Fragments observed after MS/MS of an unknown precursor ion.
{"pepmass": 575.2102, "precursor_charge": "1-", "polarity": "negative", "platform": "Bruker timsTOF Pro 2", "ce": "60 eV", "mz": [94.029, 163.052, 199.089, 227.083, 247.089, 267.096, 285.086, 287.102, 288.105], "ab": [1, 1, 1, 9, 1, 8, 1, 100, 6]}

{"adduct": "[2M-H]-", "neutral_mass": "288.1086", "formula": "C13H15F3N2O2", "groups": "amide; pyridine; pyrrolidine; trifluoromethyl", "smiles": "CC1(C)C(C(F)(F)F)CCN1C(=O)c1cncc(O)c1"}
